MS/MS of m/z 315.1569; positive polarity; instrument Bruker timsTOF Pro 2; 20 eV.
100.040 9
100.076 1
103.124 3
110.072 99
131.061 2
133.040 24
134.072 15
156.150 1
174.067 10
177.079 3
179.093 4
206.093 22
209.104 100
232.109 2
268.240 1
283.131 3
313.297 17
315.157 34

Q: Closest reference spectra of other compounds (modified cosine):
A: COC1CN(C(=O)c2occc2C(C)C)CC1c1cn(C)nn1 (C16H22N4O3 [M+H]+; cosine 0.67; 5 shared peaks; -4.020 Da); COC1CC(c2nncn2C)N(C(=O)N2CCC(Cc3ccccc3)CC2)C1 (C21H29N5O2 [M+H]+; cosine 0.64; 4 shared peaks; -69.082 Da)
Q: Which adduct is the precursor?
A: [M+H]+
Q: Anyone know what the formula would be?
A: C15H18N6O2
Q: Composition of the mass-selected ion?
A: C15H19N6O2+
Q: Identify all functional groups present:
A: amide, methoxy, nitrile, pyrrolidine
Q: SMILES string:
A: COC1CC(c2nc(C)n[nH]2)N(C(=O)c2cc(C#N)cn2C)C1
